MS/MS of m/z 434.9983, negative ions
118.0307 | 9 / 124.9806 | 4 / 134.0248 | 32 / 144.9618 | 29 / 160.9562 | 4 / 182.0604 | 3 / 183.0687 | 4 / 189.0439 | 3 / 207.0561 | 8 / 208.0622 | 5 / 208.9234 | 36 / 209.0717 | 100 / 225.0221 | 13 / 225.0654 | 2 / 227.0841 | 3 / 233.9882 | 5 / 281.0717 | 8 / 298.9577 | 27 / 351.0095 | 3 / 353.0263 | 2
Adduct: [M-H]-
Formula: C19H14Cl2N2O4S
Smiles: O=C(Nc1ccccc1O)c1cccc(NS(=O)(=O)c2ccc(Cl)c(Cl)c2)c1
Name: 3-(3,4-dichlorobenzenesulfonamido)-N-(2-hydroxyphenyl)benzamide
Instrument: Bruker timsTOF Pro 2
Collision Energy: 60 eV
Ccs: 196.9
